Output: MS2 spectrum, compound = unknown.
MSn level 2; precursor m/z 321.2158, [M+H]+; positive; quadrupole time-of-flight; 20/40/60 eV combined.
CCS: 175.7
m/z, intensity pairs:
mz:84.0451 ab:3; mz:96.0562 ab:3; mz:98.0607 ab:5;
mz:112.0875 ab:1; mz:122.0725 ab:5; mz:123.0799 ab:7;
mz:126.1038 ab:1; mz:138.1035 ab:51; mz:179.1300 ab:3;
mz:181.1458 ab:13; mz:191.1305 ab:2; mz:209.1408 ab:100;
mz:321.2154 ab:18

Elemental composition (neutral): C14H24N8O
Q: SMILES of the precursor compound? CCCn1nnnc1CN1CCOC(c2nc(C(C)C)n[nH]2)C1
Chemical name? 2-[3-(propan-2-yl)-1H-1,2,4-triazol-5-yl]-4-[(1-propyl-1H-1,2,3,4-tetrazol-5-yl)methyl]morpholine
